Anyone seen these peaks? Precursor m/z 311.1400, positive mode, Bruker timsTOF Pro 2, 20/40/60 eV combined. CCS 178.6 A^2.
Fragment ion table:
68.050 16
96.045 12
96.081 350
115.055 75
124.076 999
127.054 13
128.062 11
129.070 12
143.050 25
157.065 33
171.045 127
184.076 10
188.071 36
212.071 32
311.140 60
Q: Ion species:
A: [M+H]+
Q: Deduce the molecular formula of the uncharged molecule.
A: C18H18N2O3
Q: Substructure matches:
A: amide; lactam; benzene ring; furan
Q: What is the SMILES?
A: O=C(NC1CC(=O)N(C2CC2)C1)c1cccc(-c2ccoc2)c1
Q: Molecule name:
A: N-(1-cyclopropyl-5-oxopyrrolidin-3-yl)-3-(furan-3-yl)benzamide
